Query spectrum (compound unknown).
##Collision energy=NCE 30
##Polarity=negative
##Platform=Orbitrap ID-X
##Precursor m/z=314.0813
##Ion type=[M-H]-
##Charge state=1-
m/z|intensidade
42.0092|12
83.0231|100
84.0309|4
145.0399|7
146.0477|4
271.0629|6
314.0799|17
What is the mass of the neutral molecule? 315.0887
Can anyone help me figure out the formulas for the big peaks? 84.0309 CH2N5-; 83.0231 CHN5-
Which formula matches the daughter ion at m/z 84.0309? CH2N5-
Best-fit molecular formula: C15H14ClN5O
Molecular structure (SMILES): Clc1ccc(COc2ccc(CNc3nn[nH]n3)cc2)cc1
